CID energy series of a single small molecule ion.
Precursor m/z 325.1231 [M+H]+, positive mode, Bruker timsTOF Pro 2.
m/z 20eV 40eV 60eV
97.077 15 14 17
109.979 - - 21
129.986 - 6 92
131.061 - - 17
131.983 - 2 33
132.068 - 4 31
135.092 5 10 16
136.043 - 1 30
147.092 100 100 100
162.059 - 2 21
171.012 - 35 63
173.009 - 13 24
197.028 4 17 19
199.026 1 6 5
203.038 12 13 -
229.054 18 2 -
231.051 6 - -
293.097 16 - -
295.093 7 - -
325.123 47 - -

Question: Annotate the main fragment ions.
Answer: 293.097 C14H15ClFN4+, 229.054 C10H11ClFN2O+, 203.038 C8H9ClFN2O+, 197.028 C9H7ClFN2+, 171.012 C7H5ClFN2+, 162.059 C9H7FN2+, 136.043 C7H5FN2+, 135.092 C8H11N2+
Question: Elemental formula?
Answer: C15H18ClFN4O
Question: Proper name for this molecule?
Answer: 5-chloro-2-[(2S,4R)-2-(4,5-dimethyl-1H-imidazol-2-yl)-4-methoxypyrrolidin-1-yl]-3-fluoropyridine
Question: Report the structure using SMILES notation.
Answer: COC1CC(c2nc(C)c(C)[nH]2)N(c2ncc(Cl)cc2F)C1
